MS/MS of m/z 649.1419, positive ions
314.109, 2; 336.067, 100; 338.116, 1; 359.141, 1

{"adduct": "[2M+Na]+", "neutral_mass": "313.0773", "formula": "C17H15NO3S", "fragments": "336.067 C17H15NNaO3S+", "instrument": "Bruker timsTOF Pro 2", "collision_energy": "20 eV", "ccs": "253.7"}
